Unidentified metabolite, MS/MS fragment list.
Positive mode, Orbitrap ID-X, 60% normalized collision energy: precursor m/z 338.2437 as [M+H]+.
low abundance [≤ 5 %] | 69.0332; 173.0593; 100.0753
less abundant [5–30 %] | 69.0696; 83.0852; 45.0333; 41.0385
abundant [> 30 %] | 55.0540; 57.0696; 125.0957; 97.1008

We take [M+H]+, so the intact neutral weighs 338.2437 - 1.0073 = 337.2364 Da.
8 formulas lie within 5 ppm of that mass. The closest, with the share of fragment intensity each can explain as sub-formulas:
C18H31N3O3 -0.4 ppm, 99%
C11H31N9OS -2.4 ppm, 99%
C12H32N7O2P +2.7 ppm, 99%
Equal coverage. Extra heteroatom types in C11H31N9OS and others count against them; C18H31N3O3 stands (-0.4 ppm, RDBE 5).
Formulas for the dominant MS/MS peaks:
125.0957 C8H13O+, loss of C10H19N3O2
97.1008 C7H13+, loss of C11H19N3O3
83.0852 C6H11+, loss of C12H21N3O3
69.0696 C5H9+, loss of C13H23N3O3
69.0332 C4H5O+, loss of C14H27N3O2
57.0696 C4H9+, loss of C14H23N3O3; butyl cation
55.0540 C4H7+, loss of C14H25N3O3
45.0333 C2H5O+, loss of C16H27N3O2
41.0385 C3H5+, loss of C15H27N3O3
Suggested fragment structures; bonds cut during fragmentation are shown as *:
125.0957 *C(=O)C1C(C)(C)C1(C)C
97.1008 *C1C(C)(C)C1(C)C
57.0696 *CC(C)C
55.0540 *CC(C)C
Structure: n1c(C(C)OCC(C)C)noc1CN(C)C(=O)C1C(C)(C)C1(C)C (C18H31N3O3).
